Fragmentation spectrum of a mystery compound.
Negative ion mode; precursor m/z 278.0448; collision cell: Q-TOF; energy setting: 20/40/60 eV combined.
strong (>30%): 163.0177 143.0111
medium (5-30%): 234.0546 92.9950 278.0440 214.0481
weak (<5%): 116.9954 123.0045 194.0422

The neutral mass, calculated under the [M-H]- assumption, is 278.0448 + 1.0073 = 279.0521 Da.
formula_candidates=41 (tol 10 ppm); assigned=C11H9F4NO3; error=+0.8 ppm; rdbe=6
Major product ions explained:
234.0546 C10H8F4NO-, loss of carbon dioxide (CO2)
214.0481 C10H7F3NO-, loss of CHFO2
163.0177 C7H3F4-, loss of C4H5NO3
143.0111 C7H2F3-, loss of C4H6FNO3
Each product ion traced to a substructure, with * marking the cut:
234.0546 *C(C)NC(=O)c1cc(F)cc(C(F)(F)F)c1
163.0177 *c1cc(F)cc(C(F)(F)F)c1
Note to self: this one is c1(C(F)(F)F)cc(F)cc(C(=O)NC(C)C(=O)O)c1, C11H9F4NO3.
